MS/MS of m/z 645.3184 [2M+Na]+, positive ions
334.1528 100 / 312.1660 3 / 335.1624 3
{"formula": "C18H21N3O2", "rdbe": "10", "instrument": "Bruker timsTOF Pro 2", "collision_energy": "20 eV", "ccs": "253.8"}
